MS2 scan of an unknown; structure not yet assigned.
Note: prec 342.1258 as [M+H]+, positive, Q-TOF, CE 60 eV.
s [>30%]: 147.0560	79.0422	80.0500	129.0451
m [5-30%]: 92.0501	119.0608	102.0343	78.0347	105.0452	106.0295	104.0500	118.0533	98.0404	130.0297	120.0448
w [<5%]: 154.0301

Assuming [M+H]+, subtracting the adduct gives 342.1258 - 1.0073 = 341.1185 Da for the neutral.
65 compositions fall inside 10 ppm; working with C18H16FN3O3 (+2.8 ppm; RDBE 12).
With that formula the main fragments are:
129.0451 C8H5N2+, loss of C10H12FNO3
119.0608 C7H7N2+, loss of C11H10FNO3
98.0404 C5H5FN+, loss of C13H12N2O3
80.0500 C5H6N+, loss of C13H11FN2O3
79.0422 C5H5N+, loss of C13H12FN2O3
Product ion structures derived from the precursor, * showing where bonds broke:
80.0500 *c1cccnc1
79.0422 *c1cccnc1
Answer: N-[5-fluoro-2-(propan-2-yloxy)phenyl]-5-(pyridin-3-yl)-1,2-oxazole-3-carboxamide; C18H16FN3O3; n1cccc(-c2cc(C(=O)Nc3cc(F)ccc3OC(C)C)no2)c1
